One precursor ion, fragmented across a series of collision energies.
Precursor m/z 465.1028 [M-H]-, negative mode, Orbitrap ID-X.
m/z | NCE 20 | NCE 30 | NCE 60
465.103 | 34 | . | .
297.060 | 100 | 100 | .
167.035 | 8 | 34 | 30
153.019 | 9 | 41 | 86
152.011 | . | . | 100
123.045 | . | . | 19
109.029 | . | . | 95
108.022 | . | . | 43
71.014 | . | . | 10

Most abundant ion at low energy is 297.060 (C13H13O8-); at high energy it is 152.011 (C7H4O4-).
FORMULA: C21H22O12
SMILES: COc1cc(C(=O)O)ccc1OC1OC(COC(=O)c2ccc(O)c(O)c2)C(O)C(O)C1O
